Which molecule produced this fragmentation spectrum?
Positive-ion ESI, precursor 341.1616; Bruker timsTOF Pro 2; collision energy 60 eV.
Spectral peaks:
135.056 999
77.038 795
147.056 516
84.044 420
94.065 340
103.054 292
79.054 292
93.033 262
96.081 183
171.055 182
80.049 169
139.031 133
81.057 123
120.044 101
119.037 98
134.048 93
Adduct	[M+H]+
Formula	C18H20N4O3
Smiles	O=C1CCC(C(=O)NC2CC3(C2)CC3Nc2nc3ccccc3o2)N1
